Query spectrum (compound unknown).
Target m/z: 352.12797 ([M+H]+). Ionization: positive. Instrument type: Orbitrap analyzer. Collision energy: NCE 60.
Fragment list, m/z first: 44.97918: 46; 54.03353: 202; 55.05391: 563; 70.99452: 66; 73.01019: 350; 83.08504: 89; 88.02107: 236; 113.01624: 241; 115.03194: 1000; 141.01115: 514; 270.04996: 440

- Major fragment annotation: 141.01115 C5H5N2OS+; 115.03194 C4H7N2S+; 55.05391 C4H7+
- What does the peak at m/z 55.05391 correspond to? C4H7+
- The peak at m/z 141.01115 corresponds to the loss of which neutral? C12H15F2N
- Neutral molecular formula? C17H19F2N3OS
- Total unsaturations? 9
- Substructure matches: amide, aniline nitrogen, benzene ring, thiazole, aryl fluoride
- Canonical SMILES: Cc1nc(NC2CCCCC2)sc1C(=O)Nc1ccc(F)cc1F
- Which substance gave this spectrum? 2-(cyclohexylamino)-N-(2,4-difluorophenyl)-4-methyl-1,3-thiazole-5-carboxamide
